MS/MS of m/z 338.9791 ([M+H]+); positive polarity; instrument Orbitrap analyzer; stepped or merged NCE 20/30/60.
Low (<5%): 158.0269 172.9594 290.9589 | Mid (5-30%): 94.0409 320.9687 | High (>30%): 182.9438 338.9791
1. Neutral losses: H2O (water) to 320.9687
2. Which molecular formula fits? C13H11BrN2O2S
3. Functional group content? amide; benzene ring; thiazole; aryl bromide
4. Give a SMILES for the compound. O=C(Nc1nc2c(s1)COCC2)c1ccccc1Br
